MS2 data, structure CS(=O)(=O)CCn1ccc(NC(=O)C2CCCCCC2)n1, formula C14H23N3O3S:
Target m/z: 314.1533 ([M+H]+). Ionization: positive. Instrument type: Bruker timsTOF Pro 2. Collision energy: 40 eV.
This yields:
- tall, > 30 %: 84.056	97.102	107.017	190.065	200.050
- medium, 5–30 %: 83.048	110.072	296.142
Ion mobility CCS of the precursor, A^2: 177.6
